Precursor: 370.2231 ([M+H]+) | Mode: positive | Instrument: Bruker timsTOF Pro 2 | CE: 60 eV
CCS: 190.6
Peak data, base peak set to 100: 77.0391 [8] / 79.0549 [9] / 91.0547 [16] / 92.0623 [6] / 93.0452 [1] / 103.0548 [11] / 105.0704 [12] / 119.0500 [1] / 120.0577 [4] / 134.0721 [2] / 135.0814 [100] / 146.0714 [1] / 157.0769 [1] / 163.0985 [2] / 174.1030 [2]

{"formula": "C20H27N5O2", "groups": "amide, methoxy, secondary amine, aniline nitrogen, benzene ring, pyrrolidine, pyrimidine", "name": "4-[(3R)-3-{[(5-methoxy-2-methylphenyl)methyl]amino}pyrrolidin-1-yl]-5,6-dimethylpyrimidine-2-carboxamide", "smiles": "COc1ccc(C)c(CNC2CCN(c3nc(C(N)=O)nc(C)c3C)C2)c1"}
